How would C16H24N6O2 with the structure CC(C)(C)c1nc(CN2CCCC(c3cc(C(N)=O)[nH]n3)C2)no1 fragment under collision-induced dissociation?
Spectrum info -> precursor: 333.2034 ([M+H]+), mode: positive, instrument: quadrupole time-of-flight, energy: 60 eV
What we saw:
**Short, below 5%** 96.0813; 105.0705; 117.0580
**Medium, 5-30%** 77.0396; 79.0549; 82.0661; 94.0658; 103.0548; 106.0658; 108.0816; 118.0658; 119.0731; 132.0819; 133.0865; 134.0974; 161.0723
**Tall, above 30% of base peak** 91.0550; 135.0930; 147.0566; 190.0981
